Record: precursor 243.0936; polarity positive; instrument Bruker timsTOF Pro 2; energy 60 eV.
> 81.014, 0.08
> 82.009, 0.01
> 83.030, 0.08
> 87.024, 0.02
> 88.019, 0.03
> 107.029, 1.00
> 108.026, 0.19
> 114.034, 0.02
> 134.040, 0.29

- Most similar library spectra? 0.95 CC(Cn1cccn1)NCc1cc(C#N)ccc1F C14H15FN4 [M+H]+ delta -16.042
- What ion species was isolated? [M+H]+
- What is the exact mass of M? 242.0855
- What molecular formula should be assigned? C14H11FN2O
- Peak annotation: 134.040 C8H5FN+, 107.029 C7H4F+
- What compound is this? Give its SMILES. c1(Cn2cccc(C)c2=O)ccc(C#N)cc1F
- Record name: 3-fluoro-4-[(3-methyl-2-oxo-1,2-dihydropyridin-1-yl)methyl]benzonitrile
